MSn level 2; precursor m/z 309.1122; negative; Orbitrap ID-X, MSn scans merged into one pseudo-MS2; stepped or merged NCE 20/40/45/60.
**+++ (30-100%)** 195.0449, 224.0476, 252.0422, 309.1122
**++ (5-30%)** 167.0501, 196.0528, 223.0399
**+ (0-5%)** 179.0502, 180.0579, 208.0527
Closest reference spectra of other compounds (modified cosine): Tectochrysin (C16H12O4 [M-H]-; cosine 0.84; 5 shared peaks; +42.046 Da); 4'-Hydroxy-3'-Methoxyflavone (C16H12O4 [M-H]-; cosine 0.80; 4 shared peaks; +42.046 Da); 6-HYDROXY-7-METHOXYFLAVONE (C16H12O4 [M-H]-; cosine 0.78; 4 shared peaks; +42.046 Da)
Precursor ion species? [M-H]-
If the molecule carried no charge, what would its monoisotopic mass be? 310.1205
What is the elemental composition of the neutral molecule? C19H18O4
What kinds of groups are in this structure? phenol, benzene ring
What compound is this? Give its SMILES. CCCCOc1ccc(-c2cc3ccc(O)cc3oc2=O)cc1
Name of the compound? 3-(4-butoxyphenyl)-7-hydroxychromen-2-one
